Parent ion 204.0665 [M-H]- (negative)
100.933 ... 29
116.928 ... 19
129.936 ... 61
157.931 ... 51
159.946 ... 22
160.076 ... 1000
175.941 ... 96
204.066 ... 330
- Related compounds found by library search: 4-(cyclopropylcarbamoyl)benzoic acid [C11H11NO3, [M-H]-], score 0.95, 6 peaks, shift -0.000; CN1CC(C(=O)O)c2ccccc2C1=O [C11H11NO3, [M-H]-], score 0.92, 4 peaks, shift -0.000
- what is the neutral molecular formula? C11H11NO3
- What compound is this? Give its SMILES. O=C(O)C1(C(=O)Nc2ccccc2)CC1
- Instrument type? Orbitrap ID-X
- Which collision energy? 15% (normalized)
